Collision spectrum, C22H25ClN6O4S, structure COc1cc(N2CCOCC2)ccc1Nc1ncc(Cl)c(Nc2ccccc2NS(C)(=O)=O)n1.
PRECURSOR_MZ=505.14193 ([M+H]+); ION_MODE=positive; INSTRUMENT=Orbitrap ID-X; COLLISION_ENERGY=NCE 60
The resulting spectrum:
135.06804 : 0.30 / 150.07898 : 0.35 / 158.07153 : 0.16 / 165.10260 : 0.20 = C9H13N2O+ / 175.07443 : 0.10 / 192.10222 : 0.11 = C11H14NO2+ / 193.11020 : 0.33 / 208.12111 : 1.00 / 219.04376 : 0.55 / 233.11647 : 0.20
359.16119 : 0.13 = C20H19N6O+ / 395.13852 : 0.32 = C20H20ClN6O+
